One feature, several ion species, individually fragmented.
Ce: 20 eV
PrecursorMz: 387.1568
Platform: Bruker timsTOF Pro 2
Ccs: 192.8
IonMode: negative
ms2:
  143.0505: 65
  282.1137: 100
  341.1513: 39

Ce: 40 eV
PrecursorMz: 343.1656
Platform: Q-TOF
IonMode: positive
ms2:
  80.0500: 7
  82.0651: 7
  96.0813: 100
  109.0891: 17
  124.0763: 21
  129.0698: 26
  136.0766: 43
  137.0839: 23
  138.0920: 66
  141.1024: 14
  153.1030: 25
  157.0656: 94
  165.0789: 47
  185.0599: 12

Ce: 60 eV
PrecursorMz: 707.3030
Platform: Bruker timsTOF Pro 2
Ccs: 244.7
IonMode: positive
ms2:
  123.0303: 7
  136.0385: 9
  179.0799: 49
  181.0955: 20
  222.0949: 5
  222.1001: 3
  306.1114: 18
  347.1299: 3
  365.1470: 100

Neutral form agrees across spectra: 342.1586 from 387.1568 as [M+HCOO]-; 342.1583 from 343.1656 as [M+H]+; 342.1569 from 707.3030 as [2M+Na]+.
FORMULA: C19H22N2O4
FRAGMENTS: from the [2M+Na]+ precursor, 365.1470 C19H22N2NaO4+; 306.1114 C19H16NO3+; 181.0955 C7H14N2NaO2+; 179.0799 C7H12N2NaO2+; 136.0385 C7H6NO2+
SMILES: NC(=O)CC1(O)CCCN(C(=O)COc2cccc3ccccc23)C1
